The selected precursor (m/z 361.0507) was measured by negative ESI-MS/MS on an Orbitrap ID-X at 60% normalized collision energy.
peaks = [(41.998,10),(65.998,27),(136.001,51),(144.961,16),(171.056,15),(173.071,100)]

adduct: [M-H]-
candidate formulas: C14H14ClF3N4S (0.0 ppm), C18H16Cl2N2O2 (-2.5 ppm), C11H12ClF5N4O2 (+3.0 ppm), C12H13F2N4O5P (-3.3 ppm); 78 CHNOPSFCl formulas within 5 ppm
formula: C18H16Cl2N2O2
smiles: C1Cc2ccc(NC(=O)c3ccc(Cl)cc3Cl)cc2N(C(C)=O)C1
